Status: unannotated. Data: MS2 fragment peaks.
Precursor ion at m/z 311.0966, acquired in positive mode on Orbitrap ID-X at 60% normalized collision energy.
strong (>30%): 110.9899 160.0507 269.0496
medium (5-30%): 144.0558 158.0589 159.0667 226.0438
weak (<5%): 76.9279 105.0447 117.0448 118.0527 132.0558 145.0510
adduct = [M+H]+
neutral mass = 310.0888
formula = C16H14N4OS
rdbe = 12
smiles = CC(C)n1cnc2ccc(-c3noc(-c4cccs4)n3)cc21
name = 1-(PROPAN-2-YL)-6-[5-(THIOPHEN-2-YL)-1,2,4-OXADIAZOL-3-YL]-1H-1,3-BENZODIAZOLE
